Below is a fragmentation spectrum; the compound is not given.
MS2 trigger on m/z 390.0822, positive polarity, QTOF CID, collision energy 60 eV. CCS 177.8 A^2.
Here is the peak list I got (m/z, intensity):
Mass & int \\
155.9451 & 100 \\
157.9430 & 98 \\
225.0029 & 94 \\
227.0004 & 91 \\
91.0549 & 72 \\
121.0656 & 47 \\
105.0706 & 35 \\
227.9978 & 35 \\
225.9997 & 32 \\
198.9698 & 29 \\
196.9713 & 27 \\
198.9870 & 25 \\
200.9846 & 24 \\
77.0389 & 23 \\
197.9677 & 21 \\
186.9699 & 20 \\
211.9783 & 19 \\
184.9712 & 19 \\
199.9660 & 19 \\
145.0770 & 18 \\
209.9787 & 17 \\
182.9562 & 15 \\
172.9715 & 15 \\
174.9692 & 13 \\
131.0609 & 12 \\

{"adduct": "[M+H]+", "formula": "C18H20BrN3O2", "smiles": "COC(C(=O)N1CCN(c2ccc(Br)cn2)CC1)c1ccccc1"}
